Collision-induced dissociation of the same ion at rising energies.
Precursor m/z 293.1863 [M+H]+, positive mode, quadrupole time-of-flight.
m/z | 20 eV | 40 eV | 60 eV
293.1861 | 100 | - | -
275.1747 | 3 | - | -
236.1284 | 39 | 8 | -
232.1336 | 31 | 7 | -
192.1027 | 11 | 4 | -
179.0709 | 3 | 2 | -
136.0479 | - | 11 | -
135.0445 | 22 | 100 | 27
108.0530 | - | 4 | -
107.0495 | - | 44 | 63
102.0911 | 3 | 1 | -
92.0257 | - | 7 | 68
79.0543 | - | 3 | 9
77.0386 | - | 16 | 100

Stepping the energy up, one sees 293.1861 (C16H25N2O3+) lose its lead to 77.0386 (C6H5+).
FRAGMENTS: 236.1284 C13H18NO3+, 232.1336 C14H18NO2+, 192.1027 C11H14NO2+, 135.0445 C8H7O2+, 107.0495 C7H7O+, 92.0257 C6H4O+, 77.0386 C6H5+
FORMULA: C16H24N2O3
SMILES: COc1cccc(C(=O)N2CC(C)N(CCO)C(C)C2)c1
NAME: 2-[(2R,6S)-4-(3-methoxybenzoyl)-2,6-dimethylpiperazin-1-yl]ethan-1-ol
